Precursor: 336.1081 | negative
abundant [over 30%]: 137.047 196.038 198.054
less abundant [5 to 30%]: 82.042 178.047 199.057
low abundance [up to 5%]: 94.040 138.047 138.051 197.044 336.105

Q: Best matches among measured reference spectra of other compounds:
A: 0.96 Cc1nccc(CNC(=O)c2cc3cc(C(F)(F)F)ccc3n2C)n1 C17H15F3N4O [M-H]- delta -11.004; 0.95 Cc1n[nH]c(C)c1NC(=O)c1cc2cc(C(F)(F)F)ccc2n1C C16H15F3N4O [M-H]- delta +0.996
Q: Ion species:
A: [M-H]-
Q: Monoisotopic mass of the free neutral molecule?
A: 337.1150
Q: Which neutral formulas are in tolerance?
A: C15H14F3N5O (+1.0 ppm), C11H16N9O2P (-3.2 ppm), C10H23ClF2N3O3P (+6.0 ppm); 61 CHNOPSFCl formulas within 10 ppm
Q: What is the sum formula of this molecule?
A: C15H14F3N5O
Q: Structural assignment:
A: Cn1c(C(=O)NCCc2nnc[nH]2)cc2cc(C(F)(F)F)ccc21
Q: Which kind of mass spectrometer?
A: Bruker timsTOF Pro 2
Q: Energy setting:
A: 40 eV
Q: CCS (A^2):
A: 178.5
